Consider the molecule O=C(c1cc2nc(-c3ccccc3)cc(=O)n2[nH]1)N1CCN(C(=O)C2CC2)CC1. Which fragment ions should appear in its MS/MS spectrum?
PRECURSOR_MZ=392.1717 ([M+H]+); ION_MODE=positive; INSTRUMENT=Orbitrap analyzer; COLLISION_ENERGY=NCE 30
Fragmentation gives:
big peaks, > 30 %: 324.145 [C17H18N5O2+]. mid-size peaks, 5–30 %: 69.033 [C4H5O+] 281.103 [C15H13N4O2+]. small peaks, ≤ 5 %: 256.072.
